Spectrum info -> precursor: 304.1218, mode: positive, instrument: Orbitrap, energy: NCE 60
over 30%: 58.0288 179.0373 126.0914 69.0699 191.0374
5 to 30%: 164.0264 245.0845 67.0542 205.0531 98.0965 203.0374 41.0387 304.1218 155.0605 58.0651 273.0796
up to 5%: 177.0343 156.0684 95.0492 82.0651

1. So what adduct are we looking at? [M+H]+
2. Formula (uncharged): C16H18ClN3O
3. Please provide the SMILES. CNC(=O)C1CCN(c2ccnc3c(Cl)cccc23)CC1
